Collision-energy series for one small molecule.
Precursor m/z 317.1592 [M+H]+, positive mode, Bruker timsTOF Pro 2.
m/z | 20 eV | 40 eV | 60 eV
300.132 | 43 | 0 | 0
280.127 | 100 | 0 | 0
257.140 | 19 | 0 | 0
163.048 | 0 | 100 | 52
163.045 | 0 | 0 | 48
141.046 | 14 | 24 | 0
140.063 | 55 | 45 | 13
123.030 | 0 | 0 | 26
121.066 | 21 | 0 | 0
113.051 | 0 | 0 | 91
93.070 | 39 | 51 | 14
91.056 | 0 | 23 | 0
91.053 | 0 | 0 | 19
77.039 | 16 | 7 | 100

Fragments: 300.132 C14H17F3N3O+; 280.127 C14H16F2N3O+; 257.140 C14H17N4O+; 163.048 C6H6F3N2+; 121.066 C8H9O+; 113.051 C5H6FN2+; 93.070 C7H9+; 91.053 C7H7+
Formula: C14H19F3N4O
Smiles: Cn1ncc(C(F)(F)F)c1CNC(=O)C1CC2CC(N)C2C1
